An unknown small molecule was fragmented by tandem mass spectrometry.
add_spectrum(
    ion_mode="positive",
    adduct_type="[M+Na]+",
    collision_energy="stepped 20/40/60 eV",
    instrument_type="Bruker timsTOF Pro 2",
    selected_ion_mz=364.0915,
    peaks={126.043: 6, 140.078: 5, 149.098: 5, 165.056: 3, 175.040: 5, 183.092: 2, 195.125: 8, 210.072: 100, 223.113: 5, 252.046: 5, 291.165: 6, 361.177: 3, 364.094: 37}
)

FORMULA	C12H18F3N3O3S
GROUPS	alcohol; urea; thiazole; trifluoromethyl
SMILES	Cc1nc(NC(=O)N(CCC(F)(F)F)CC(O)CO)sc1C
NAME	3-[(2S)-2,3-dihydroxypropyl]-1-(4,5-dimethyl-1,3-thiazol-2-yl)-3-(3,3,3-trifluoropropyl)urea
